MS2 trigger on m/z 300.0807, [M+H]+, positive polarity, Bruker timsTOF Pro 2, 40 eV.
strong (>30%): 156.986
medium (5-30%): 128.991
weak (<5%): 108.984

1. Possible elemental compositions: C23H9N (-0.3 ppm), C9H19Cl2N5S (-1.3 ppm), C14H15ClFNO3 (+3.3 ppm), C14H18ClNO2S (-4.2 ppm); 48 CHNOPSFCl formulas within 10 ppm
2. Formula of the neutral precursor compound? C14H15ClFNO3
3. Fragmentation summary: 156.986 C7H3ClFO+, 128.991 C6H3ClF+
4. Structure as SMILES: CC(CN(C(=O)c1cc(Cl)ccc1F)C1CC1)C(=O)O
